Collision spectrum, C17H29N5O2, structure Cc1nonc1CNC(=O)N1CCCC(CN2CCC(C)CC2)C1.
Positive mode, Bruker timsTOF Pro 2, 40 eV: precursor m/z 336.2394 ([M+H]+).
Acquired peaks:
large (over 30%): 112.112 [C7H14N+],279.218,223.181 [C13H23N2O+],197.202 [C12H25N2+],98.097 [C6H12N+],180.114 [C9H14N3O+] | medium (5 to 30%): 124.076 [C7H10NO+],295.213
Ion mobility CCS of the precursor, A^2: 174.5
